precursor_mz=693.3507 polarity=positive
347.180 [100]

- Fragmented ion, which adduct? [2M+H]+
- Which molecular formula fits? C19H26N2O2S
- MS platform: Bruker timsTOF Pro 2
- Collision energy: 20 eV
- Collision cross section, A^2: 263.0
